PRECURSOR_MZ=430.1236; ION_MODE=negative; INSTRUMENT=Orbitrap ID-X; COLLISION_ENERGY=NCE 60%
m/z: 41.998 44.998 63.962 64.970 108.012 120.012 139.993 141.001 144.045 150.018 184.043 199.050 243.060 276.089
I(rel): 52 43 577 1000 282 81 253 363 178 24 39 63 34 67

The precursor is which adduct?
[M-H]-
Molecule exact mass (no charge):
431.1315
Formulas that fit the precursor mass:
C21H22FN3O4S (-1.5 ppm), C12H21F4N9S2 (+2.6 ppm), C12H25N5O10S (-3.1 ppm), C12H22F5N3O8 (-4.2 ppm), C20H21N3O8 (-4.6 ppm); 108 CHNOPSFCl formulas within 5 ppm
Which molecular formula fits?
C21H22FN3O4S
Write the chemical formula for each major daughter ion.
64.970 HO2S-; 63.962 O2S-; 41.998 CNO-
Which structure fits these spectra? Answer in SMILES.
O=C(NCCS(=O)(=O)N1CCN(c2ccccc2F)CC1)c1cc2ccccc2o1
